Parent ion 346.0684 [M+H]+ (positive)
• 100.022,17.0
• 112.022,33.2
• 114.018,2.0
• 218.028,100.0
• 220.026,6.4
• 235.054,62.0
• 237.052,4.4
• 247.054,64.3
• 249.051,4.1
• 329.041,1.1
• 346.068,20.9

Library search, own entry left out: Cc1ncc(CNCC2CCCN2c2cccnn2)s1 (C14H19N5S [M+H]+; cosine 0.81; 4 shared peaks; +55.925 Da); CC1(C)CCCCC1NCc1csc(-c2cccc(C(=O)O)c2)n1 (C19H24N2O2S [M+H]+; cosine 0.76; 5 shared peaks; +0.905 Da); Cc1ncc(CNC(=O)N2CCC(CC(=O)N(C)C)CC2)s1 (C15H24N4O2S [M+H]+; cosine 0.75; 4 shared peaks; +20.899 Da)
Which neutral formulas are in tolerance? C16H15N3O2S2 (+1.6 ppm), C13H8FN7O4 (-3.1 ppm), C13H13F2N3O4S (+4.8 ppm), C10H15ClF3N5OS (-7.7 ppm); 103 CHNOPSFCl formulas within 10 ppm
Molecular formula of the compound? C16H15N3O2S2
Composition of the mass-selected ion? C16H16N3O2S2+
Fragment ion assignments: 247.054 C12H11N2O2S+, 235.054 C11H11N2O2S+, 218.028 C11H8NO2S+, 112.022 C5H6NS+, 100.022 C4H6NS+
What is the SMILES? c1csc(CCNCc2csc(-c3ccc4c(c3)OCO4)n2)n1
Instrument: Bruker timsTOF Pro 2
Energy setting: 20 eV
CCS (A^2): 182.8
